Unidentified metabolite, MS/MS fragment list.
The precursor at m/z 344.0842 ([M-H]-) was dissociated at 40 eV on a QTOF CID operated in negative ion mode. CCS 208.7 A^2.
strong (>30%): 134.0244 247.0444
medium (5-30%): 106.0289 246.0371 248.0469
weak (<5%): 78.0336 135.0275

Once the [M-H]- adduct is accounted for, M = 344.0842 + 1.0073 = 345.0915 Da.
84 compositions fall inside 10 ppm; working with C17H13F2N3O3 (-3.0 ppm; RDBE 12).
What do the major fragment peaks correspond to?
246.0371 C13H6F2NO2-, loss of C4H6N2O
134.0244 C7H4NO2-, loss of C10H8F2N2O
106.0289 C6H4NO-, loss of C11H8F2N2O2
Substructure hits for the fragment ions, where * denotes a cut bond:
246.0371 *Oc1ccc(NC(=O)c2ccc(F)c(F)c2)cc1
134.0244 *Oc1ccc(NC(*)=O)cc1
106.0289 *Nc1ccc(O*)cc1
Spectrum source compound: Cc1noc(COc2ccc(NC(=O)c3ccc(F)c(F)c3)cc2)n1, C17H13F2N3O3.
